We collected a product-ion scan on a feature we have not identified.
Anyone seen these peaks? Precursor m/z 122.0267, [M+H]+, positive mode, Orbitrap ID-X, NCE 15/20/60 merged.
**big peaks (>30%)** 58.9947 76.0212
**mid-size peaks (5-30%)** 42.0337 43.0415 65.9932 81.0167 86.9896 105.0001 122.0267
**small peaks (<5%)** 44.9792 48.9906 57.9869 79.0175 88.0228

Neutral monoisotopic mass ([M+H]+): 122.0267 - 1.0073 = 121.0194 Da
Formula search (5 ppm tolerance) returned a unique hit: C3H7NO2S [-2.7 ppm; RDBE 1].
Given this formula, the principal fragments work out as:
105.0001 C3H5O2S+, loss of ammonia (H3N)
86.9896 C3H3OS+, loss of H5NO
76.0212 C2H6NS+, loss of formic acid (or H2O + CO) (CH2O2)
58.9947 C2H3S+, loss of CH5NO2
57.9869 C2H2S+, loss of CH6NO2
43.0415 C2H5N+, loss of CH3O2S
42.0337 C2H4N+, loss of CH4O2S
Product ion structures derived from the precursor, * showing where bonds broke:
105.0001 *C(CS)C(=O)O
86.9896 *C(=O)C(*)CS
76.0212 *C(N)CS
To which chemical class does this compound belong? Amino acids, peptides, and analogues
Producer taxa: Homo sapiens, Escherichia coli and 6 more
Everything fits L-cysteine, C3H7NO2S, SMILES NC(CS)C(=O)O.
